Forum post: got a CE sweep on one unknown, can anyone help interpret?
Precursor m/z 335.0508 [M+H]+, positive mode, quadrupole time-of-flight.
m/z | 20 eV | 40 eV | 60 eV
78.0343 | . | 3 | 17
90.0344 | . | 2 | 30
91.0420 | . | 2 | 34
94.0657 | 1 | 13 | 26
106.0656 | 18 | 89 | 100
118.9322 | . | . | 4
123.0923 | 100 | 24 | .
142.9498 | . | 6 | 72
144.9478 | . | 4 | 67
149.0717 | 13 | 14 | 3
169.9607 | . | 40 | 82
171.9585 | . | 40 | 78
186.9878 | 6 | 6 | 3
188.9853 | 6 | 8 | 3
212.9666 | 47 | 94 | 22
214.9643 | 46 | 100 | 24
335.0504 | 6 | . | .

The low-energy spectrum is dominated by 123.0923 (C7H11N2+), the high-energy spectrum by 106.0656 (C7H8N+).
{"formula": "C14H15BrN4O", "smiles": "O=C(NCCc1ccccn1)Nc1ccc(Br)c(C)n1"}
